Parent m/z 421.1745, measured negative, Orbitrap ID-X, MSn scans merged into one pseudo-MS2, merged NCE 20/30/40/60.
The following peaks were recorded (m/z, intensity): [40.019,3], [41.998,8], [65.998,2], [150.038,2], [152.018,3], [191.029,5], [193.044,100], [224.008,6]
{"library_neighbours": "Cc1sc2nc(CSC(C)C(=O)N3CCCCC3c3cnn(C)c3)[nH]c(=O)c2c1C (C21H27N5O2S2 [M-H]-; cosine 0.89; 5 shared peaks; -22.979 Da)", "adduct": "[M-H]-", "formula": "C20H30N4O2S2", "groups": "amide, tertiary amine, thioether, piperidine, thiophene, pyrimidine", "smiles": "Cc1sc2nc(CSC(C)C(=O)NCCN3CCCC(C)C3)[nH]c(=O)c2c1C"}
